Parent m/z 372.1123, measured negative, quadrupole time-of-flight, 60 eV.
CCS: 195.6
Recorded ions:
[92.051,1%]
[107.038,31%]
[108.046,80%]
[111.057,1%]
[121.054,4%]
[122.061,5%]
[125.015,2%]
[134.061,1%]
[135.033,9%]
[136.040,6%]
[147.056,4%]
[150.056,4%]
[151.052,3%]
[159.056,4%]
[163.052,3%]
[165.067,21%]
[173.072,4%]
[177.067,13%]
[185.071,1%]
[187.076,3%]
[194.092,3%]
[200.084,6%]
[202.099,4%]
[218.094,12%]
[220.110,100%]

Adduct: [M-H]-
Formula: C19H20ClN3O3
Smiles: Cc1cc(=O)c(C(=O)N2CCN(C(=O)Cc3cccc(Cl)c3)CC2)c[nH]1
